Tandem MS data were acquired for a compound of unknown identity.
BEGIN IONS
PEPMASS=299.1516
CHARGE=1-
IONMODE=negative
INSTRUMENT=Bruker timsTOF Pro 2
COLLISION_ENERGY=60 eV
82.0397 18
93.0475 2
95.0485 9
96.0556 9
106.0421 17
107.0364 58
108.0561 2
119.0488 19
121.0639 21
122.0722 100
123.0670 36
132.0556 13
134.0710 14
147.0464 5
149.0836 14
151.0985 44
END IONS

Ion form [M-H]-; neutral M computed as 299.1516 + 1.0073 = 300.1589.
Got 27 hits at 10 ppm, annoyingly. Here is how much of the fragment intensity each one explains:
C16H20N4O2 +0.8 ppm, 100%
C9H20N10S -1.5 ppm, 100%
C13H21FN4O3 -3.0 ppm, 100%
C12H16N10 +9.8 ppm, 99%
Fragment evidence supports C16H20N4O2 and C9H20N10S equally; accepted formula C16H20N4O2 at +0.8 ppm with RDBE 9.
With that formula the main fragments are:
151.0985 C7H11N4-, loss of C9H8O2
149.0836 C7H9N4-, loss of C9H10O2
134.0710 C7H8N3-, loss of C9H11NO2
123.0670 C5H7N4-, loss of C11H12O2
122.0722 C6H8N3-, loss of C10H11NO2
119.0488 C8H7O-, loss of C8H12N4O
107.0364 C4H3N4-, loss of C12H16O2
106.0421 C5H4N3-, loss of C11H15NO2
82.0397 C3H4N3-, loss of C13H15NO2
These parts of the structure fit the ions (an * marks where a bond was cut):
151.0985 *N1CCCC1c1n[nH]c(C)n1
149.0836 *N1CCCC1c1n[nH]c(C)n1
134.0710 *CCCC(*)c1n[nH]c(C)n1
122.0722 *CCC(*)c1n[nH]c(C)n1
On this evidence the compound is 3-(3-hydroxyphenyl)-1-[(2S)-2-(5-methyl-1H-1,2,4-triazol-3-yl)pyrrolidin-1-yl]propan-1-one (C16H20N4O2), SMILES Cc1nc(C2CCCN2C(=O)CCc2cccc(O)c2)n[nH]1.
Note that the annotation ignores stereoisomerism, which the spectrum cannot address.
